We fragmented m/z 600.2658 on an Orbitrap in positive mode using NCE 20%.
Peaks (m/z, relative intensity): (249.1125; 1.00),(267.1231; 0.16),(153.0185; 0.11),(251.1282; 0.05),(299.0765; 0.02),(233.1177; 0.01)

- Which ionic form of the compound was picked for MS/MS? [M+NH4]+
- What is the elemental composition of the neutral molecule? C28H38O13
- Compound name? (-)-Lyoniresinol 9'-O-glucoside
- What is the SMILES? COc1cc(C2c3c(cc(OC)c(O)c3OC)CC(CO)C2COC2OC(CO)C(O)C(O)C2O)cc(OC)c1O
- Organisms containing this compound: Acanthus ilicifolius, Cordiera sessilis and 3 more
